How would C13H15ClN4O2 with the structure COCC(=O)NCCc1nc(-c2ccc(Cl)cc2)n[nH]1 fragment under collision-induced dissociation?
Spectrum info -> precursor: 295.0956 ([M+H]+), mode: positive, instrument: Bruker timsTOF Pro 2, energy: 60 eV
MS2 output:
75.0235 | 45 / 90.0345 | 83 / 99.0004 | 61 / 102.0344 | 66 / 111.0001 | 625 / 115.0548 | 89 / 117.0454 | 87 / 118.0531 | 175 / 125.0162 | 73 / 126.0111 | 146 / 138.0111 | 1000 / 139.0062 | 39 / 153.0222 | 242 / 177.0348 | 108 / 194.0490 | 65 / 206.0486 | 612
